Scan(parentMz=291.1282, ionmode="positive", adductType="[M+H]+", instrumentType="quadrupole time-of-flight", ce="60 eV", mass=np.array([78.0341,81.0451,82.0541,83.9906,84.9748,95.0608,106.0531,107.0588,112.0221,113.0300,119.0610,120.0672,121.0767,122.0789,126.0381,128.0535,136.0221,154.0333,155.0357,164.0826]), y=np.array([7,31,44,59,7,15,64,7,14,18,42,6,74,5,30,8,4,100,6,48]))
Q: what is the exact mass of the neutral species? 290.1201. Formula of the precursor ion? C14H19N4OS+. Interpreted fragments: 164.0826 C8H10N3O+; 154.0333 C7H8NOS+; 121.0767 C7H9N2+; 119.0610 C7H7N2+; 106.0531 C6H6N2+; 83.9906 C3H2NS+; 82.0541 C4H6N2+; 81.0451 C4H5N2+. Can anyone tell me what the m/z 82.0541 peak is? C4H6N2+. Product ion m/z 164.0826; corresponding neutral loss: C6H9NS. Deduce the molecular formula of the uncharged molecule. C14H18N4OS. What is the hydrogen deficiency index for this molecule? 8. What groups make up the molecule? amide, imidazole, thiazole. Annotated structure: CC(C)c1nc(C(=O)NC2CCc3nccn3C2)cs1.
